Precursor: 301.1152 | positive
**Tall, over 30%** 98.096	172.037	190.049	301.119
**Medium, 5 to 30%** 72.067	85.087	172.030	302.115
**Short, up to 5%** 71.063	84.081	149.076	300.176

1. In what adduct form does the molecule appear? [M+Na]+
2. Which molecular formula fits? C14H18N2O4
3. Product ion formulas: 190.049 C10H8NO3+; 172.037 C8H7NNaO2+; 98.096 C6H12N+
4. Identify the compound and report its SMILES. O=c1cc(C)ccn1CC(=O)NC(CC1CC1)C(=O)O
5. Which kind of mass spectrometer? Bruker timsTOF Pro 2
6. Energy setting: 20 eV
7. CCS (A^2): 167.3
